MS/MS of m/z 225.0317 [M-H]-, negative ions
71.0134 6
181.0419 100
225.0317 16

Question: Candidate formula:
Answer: C11H11ClO3
Question: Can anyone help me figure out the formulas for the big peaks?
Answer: 181.0419 C10H10ClO-, 71.0134 C3H3O2-
Question: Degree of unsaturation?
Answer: 6
Question: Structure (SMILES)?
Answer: O=C(O)C1CC(O)(c2cccc(Cl)c2)C1
Question: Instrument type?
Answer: Orbitrap ID-X
Question: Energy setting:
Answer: NCE 20%
